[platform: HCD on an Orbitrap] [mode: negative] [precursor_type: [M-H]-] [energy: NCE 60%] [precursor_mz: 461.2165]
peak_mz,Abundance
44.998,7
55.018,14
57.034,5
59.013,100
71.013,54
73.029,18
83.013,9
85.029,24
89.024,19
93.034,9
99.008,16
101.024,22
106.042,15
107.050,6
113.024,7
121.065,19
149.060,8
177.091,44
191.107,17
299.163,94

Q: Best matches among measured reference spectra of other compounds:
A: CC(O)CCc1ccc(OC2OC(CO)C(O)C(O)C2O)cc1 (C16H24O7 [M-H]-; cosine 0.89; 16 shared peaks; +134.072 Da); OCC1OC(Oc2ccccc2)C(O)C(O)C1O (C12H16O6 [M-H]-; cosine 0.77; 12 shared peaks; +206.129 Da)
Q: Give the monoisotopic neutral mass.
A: 462.2254
Q: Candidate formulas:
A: C16H31ClF4N8O (-1.7 ppm), C25H34O8 (-3.4 ppm), C21H30F4N4O3 (-3.5 ppm), C22H28F6N4 (+4.2 ppm), C18H34N6O6S (-4.9 ppm); 89 CHNOPSFCl formulas within 5 ppm
Q: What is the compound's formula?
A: C25H34O8
Q: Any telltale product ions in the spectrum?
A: 59.013 = acetate or sugar cross-ring ion
Q: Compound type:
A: Linear diarylheptanoids
Q: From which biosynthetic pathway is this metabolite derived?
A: Shikimates and Phenylpropanoids / Diarylheptanoids
Q: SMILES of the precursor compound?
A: OCC1OC(OC(CCCCc2ccc(O)cc2)CCc2ccc(O)cc2)C(O)C(O)C1O
Q: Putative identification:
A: (2r,3r,4s,5s,6r)-2-[1,7-bis(4-hydroxyphenyl)heptan-3-yloxy]-6-(hydroxymethyl)oxane-3,4,5-triol
